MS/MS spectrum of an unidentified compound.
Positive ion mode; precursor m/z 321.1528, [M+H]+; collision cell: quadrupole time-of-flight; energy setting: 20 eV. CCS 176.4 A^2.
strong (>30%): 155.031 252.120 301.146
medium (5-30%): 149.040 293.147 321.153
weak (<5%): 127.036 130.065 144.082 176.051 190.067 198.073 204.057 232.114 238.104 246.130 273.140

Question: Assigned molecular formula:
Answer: C16H18F2N4O
Question: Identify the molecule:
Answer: 1-[3-(difluoromethyl)benzoyl]-3-[(1H-1,2,3-triazol-1-yl)methyl]piperidine
Question: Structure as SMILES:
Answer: O=C(c1cccc(C(F)F)c1)N1CCCC(Cn2ccnn2)C1
